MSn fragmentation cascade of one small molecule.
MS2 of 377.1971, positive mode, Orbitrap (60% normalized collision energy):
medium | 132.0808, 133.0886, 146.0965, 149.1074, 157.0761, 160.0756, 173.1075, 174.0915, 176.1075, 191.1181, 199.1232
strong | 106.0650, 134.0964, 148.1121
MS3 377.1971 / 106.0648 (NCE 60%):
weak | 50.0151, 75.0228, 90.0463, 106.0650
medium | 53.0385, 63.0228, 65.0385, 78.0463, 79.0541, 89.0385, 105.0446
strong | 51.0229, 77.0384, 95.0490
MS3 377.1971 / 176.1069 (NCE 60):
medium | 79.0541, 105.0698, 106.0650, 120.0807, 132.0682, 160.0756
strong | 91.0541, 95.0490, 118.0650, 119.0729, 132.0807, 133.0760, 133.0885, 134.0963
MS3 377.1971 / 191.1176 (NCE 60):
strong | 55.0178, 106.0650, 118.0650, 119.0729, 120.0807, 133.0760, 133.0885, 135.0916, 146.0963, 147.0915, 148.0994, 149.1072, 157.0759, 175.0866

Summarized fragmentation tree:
C22H25N4O2+, minus C15H17N3O2 gives C7H8N+
adduct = [M+H]+
formula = C22H24N4O2
smiles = CN(C)c1cccc(CCc2nc(C3CC(=O)N(c4ccccc4)C3)no2)c1
